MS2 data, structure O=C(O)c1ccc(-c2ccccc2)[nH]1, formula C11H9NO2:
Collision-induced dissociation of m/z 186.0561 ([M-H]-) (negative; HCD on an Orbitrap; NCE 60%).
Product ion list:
large (above 30% of base peak)	115.0548,142.0656
medium (5-30%)	40.0188,66.0344,116.0502,140.0500
small (below 5%)	101.0392
